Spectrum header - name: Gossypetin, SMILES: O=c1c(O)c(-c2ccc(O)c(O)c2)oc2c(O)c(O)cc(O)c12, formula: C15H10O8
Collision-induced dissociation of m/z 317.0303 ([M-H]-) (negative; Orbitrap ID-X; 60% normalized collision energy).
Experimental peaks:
[110.000,16]
[111.008,65]
[121.029,21]
[136.987,19]
[139.003,100]
[139.039,17]
[166.998,28]
[199.039,17]
